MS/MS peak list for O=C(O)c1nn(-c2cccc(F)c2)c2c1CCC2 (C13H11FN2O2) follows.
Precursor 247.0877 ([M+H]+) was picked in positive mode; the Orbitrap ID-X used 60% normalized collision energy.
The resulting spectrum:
strong (>30%): 135.048
medium (5-30%): 53.039 80.049 113.040 122.040 123.035 146.040 161.064 173.051 [C10H6FN2+] 174.071 185.064 [C12H8FN+] 229.077 [C13H10FN2O+] 247.088 [C13H12FN2O2+]
weak (<5%): 148.056 160.056
